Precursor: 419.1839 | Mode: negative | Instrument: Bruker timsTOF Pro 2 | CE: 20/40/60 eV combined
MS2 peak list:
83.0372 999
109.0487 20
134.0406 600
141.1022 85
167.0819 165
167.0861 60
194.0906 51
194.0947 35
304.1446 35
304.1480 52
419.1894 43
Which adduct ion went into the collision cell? [M+HCOO]-
Mass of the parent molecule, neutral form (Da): 374.1867
Composition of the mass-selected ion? C19H24FN6O4-
The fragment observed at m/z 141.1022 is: C7H13N2O-
Provide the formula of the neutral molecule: C18H23FN6O2
Anyone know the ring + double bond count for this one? 10
Canonical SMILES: Cc1nnnn1C(Cc1ccc(F)cc1)C(=O)N1CCC(CC(N)=O)CC1
